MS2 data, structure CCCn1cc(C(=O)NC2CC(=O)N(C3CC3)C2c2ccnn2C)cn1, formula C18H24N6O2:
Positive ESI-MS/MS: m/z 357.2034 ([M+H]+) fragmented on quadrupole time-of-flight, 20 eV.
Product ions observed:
mz: 95.025 137.071 154.098 176.119 203.130 204.114 258.136 272.152 275.151 300.146 339.193 357.204
Relative: 5 100 8 11 4 59 4 5 14 55 5 47
label: [C4H3N2O+] [C7H9N2O+] [C7H12N3O+] [C10H14N3+] [C11H15N4+] [C11H14N3O+] [C13H16N5O+] [C14H18N5O+] [C14H19N4O2+] [C15H18N5O2+] [C18H23N6O+] [C18H25N6O2+]
